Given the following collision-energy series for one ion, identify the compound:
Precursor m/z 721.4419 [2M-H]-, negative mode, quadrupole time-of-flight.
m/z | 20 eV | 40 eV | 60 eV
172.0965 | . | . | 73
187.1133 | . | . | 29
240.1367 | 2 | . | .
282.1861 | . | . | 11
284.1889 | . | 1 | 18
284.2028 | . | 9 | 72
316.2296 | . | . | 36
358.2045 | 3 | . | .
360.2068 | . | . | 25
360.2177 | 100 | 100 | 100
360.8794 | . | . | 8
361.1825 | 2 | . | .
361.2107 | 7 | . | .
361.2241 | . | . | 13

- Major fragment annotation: 360.2177 C21H30NO4-; 316.2296 C20H30NO2-; 284.2028 C19H26NO-; 282.1861 C19H24NO-; 187.1133 C13H15O-; 172.0965 C8H14NO3-
- Which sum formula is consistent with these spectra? C21H31NO4
- Identify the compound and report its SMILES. C1(COC)(C(=O)O)CCCN(C(=O)CCc2ccc(C(C)(C)C)cc2)C1
